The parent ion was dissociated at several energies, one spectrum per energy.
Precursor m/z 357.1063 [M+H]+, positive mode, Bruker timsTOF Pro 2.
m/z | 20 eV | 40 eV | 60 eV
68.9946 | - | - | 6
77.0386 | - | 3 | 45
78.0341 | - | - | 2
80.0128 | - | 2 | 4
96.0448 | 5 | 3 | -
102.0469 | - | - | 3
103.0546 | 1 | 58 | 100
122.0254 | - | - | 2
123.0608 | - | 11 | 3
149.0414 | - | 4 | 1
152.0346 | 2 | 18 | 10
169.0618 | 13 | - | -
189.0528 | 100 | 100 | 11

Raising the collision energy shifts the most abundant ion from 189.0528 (C9H8F3O+) to 103.0546 (C8H7+).
{"fragments": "189.0528 C9H8F3O+; 152.0346 C7H6NO3+; 103.0546 C8H7+; 77.0386 C6H5+", "formula": "C16H15F3N2O4", "name": "N-[(1S)-1-[4-(trifluoromethoxy)phenyl]ethyl]-4H,6H,7H-pyrano[3,4-d][1,2]oxazole-3-carboxamide", "smiles": "CC(NC(=O)c1noc2c1COCC2)c1ccc(OC(F)(F)F)cc1"}
